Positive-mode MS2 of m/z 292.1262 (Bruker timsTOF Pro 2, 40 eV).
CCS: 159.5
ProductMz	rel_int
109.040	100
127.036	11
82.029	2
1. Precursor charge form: [M+H]+
2. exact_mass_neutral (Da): 291.1183
3. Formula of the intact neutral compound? C15H15F2N3O
4. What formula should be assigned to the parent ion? C15H16F2N3O+
5. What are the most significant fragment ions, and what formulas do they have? 127.036 C7H5F2+; 109.040 C5H5N2O+
6. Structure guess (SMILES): N(Cc1c(F)cccc1F)(C(=O)c1cnn(C)c1)C1CC1
